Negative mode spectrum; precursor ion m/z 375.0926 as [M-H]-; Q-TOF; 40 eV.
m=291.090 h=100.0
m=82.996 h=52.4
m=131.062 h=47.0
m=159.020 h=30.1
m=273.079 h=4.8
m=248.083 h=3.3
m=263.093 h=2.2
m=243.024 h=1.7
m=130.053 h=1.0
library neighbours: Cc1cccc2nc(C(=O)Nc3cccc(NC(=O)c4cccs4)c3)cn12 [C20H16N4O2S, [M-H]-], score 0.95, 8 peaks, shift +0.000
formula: C20H16N4O2S
fragments: 291.090 C16H11N4O2-; 273.079 C16H9N4O-; 159.020 C8H3N2O2-; 131.062 C8H7N2-; 82.996 C4H3S-
smiles: Cc1ccn2cc(C(=O)Nc3cccc(NC(=O)c4cccs4)c3)nc2c1
